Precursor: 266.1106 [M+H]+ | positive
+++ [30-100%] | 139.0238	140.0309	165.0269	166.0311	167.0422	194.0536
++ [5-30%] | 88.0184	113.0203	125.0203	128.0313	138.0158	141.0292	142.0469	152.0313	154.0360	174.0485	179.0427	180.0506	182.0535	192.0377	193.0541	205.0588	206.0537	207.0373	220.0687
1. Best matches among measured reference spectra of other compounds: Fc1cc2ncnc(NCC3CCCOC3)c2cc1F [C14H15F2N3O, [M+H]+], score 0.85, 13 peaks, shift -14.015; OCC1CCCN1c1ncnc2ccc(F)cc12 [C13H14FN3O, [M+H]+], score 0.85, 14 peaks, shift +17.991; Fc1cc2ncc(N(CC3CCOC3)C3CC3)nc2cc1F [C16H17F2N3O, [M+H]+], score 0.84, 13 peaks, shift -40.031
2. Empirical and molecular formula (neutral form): C13H13F2N3O
3. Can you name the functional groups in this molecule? alcohol; benzene ring; piperidine; pyrimidine; aryl fluoride
4. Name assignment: 1-(6,7-difluoroquinazolin-4-yl)piperidin-3-ol
5. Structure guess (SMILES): OC1CCCN(c2ncnc3cc(F)c(F)cc23)C1
6. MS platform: Bruker timsTOF Pro 2
7. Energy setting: 60 eV
8. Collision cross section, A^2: 154.1
